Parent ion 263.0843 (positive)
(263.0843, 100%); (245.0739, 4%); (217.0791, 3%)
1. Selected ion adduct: [M+H]+
2. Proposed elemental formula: C13H14N2O2S
3. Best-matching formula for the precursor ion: C13H15N2O2S+
4. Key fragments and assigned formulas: 245.0739 C13H13N2OS+, 217.0791 C12H13N2S+
5. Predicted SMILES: c1ccc2sc(N3CCC(C(=O)O)CC3)nc2c1
6. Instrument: Orbitrap ID-X
7. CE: NCE 20%
